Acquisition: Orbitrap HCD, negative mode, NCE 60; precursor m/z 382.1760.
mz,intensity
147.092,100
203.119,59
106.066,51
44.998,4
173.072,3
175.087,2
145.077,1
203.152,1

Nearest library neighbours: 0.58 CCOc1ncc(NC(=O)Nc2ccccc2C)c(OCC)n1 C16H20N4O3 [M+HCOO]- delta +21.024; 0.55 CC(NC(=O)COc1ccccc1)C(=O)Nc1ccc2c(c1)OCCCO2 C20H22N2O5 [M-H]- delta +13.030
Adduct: [M+HCOO]-
What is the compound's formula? C20H23N3O2
Which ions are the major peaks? 203.119 C12H15N2O-, 173.072 C10H9N2O-, 147.092 C9H11N2-, 106.066 C7H8N-
Please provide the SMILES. CCC(=O)N1CCCc2ccc(NC(=O)Nc3cccc(C)c3)cc21
